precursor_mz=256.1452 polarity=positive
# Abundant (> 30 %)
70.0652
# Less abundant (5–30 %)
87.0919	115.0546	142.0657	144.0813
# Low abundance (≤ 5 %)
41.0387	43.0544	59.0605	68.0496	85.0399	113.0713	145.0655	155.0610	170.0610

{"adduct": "[M+H]+", "candidate_formulas": "C12H18FN3O2 (-1.5 ppm), C7H19ClFN7 (+1.9 ppm), C15H17N3O (+3.0 ppm), C14H22ClNO (-4.2 ppm); 5 CHNOPSFCl formulas within 5 ppm", "formula": "C15H17N3O", "smiles": "O=C(Nc1cccc2ccccc12)NC1CCNC1", "instrument": "Orbitrap ID-X", "collision_energy": "60% (normalized)"}
